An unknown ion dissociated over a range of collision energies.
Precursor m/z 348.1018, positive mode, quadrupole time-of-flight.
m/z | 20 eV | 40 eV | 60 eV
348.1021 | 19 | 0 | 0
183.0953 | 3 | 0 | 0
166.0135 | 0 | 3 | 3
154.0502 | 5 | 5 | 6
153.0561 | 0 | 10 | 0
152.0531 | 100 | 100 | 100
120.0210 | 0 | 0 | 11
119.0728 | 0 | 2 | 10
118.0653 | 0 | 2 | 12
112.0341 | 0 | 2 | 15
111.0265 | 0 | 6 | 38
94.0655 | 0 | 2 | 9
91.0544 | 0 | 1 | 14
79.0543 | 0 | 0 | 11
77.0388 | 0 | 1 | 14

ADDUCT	[M+H]+
FRAGMENTS	152.0531 C8H10NS+, 118.0653 C8H8N+, 79.0543 C6H7+, 77.0388 C6H5+
FORMULA	C16H17N3O4S
SMILES	CN(Cc1nc2c(s1)CCCC2)C(=O)c1cccc([N+](=O)[O-])c1O
NAME	2-hydroxy-N-methyl-3-nitro-N-[(4,5,6,7-tetrahydro-1,3-benzothiazol-2-yl)methyl]benzamide
